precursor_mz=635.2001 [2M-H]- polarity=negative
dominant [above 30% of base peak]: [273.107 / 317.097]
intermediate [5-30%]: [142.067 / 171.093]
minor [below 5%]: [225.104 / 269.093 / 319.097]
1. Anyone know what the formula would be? C16H18N2O3S
2. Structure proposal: C(=O)(NC(CCSC)C(=O)O)c1cc(C)nc2ccccc12
3. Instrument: Bruker timsTOF Pro 2
4. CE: 40 eV
5. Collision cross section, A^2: 247.7
